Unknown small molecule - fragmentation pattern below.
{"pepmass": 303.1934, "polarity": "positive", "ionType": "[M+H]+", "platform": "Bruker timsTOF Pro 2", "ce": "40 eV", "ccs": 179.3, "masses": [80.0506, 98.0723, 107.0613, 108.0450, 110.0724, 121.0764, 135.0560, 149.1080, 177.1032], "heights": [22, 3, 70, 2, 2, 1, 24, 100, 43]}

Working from [M+H]+: M = 303.1934 - 1.0073 = 302.1861 Da.
Mass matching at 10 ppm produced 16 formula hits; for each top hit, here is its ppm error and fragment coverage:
C12H23FN6O2 -1.7 ppm, 100%
C15H22N6O +2.0 ppm, 100%
C13H27N4O2P -3.4 ppm, 91%
Equal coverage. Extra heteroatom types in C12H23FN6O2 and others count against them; C15H22N6O stands (+2.0 ppm, RDBE 8).
Fragment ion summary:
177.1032 C10H13N2O+, loss of C5H10N4
149.1080 C9H13N2+, loss of C6H10N4O
135.0560 C7H7N2O+, loss of C8H16N4
107.0613 C6H7N2+, loss of C9H16N4O
Substructures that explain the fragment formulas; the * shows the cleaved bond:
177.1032 *C(=O)c1cnn(CCC)c1C1CC1
149.1080 *c1cnn(CCC)c1C1CC1
So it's CCCn1ncc(C(=O)NCc2nnc(C)n2C)c1C1CC1, which fits C15H22N6O.
